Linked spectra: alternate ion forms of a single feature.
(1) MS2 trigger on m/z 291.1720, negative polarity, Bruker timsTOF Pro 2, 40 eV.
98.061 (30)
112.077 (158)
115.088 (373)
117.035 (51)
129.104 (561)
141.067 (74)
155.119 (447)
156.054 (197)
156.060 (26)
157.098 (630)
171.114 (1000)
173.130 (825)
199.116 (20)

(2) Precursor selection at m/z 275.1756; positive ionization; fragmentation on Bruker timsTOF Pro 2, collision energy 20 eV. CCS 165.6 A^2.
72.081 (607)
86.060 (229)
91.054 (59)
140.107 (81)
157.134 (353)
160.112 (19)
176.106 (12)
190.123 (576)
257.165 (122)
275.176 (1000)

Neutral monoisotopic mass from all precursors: 292.1793 from 291.1720 as [M-H]-, 292.1789 from 275.1756 as [M+H-H2O]+.
1. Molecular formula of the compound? C16H24N2O3
2. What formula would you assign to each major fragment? from the [M+H-H2O]+ precursor, 257.165 C16H21N2O+; 190.123 C12H16NO+; 157.134 C8H17N2O+; 86.060 C4H8NO+; 72.081 C4H10N+
3. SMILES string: CCCC(NC(=O)Cc1ccccc1)C(=O)NCC(C)O
